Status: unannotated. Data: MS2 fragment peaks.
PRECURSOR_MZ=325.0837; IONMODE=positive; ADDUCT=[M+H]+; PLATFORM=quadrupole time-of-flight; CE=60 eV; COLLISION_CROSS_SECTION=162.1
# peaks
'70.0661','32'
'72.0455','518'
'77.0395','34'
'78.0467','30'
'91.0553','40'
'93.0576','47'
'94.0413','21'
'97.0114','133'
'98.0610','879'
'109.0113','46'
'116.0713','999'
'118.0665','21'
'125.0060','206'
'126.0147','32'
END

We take [M+H]+, so the intact neutral weighs 325.0837 - 1.0073 = 324.0764 Da.
Of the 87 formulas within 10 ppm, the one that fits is C12H15F3N2O3S (+2.7 ppm, RDBE 5).
Given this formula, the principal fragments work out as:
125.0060 C6H5OS+, loss of C6H11F3N2O2
116.0713 C5H10NO2+, loss of C7H6F3NOS
98.0610 C5H8NO+, loss of C7H8F3NO2S
72.0455 C3H6NO+, loss of C9H10F3NO2S
70.0661 C4H8N+, loss of C8H8F3NO3S
Here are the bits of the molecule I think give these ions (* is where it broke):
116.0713 *CCNC(=O)C(C)O
98.0610 *CCNC(=O)C(*)C
Verdict: CC(O)C(=O)NCCN=S(=O)(c1ccccc1)C(F)(F)F (formula C12H15F3N2O3S).
